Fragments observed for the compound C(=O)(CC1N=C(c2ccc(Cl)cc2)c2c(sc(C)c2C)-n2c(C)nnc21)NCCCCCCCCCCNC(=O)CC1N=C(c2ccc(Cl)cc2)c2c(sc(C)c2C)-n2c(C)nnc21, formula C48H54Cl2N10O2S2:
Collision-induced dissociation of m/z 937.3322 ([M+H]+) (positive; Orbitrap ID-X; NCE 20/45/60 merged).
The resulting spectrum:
218.0748 = 45
238.0563 = 47
246.0697 = 27
273.0257 = 21
289.0566 = 27
314.0515 = 19
341.0625 = 100
383.0733 = 61
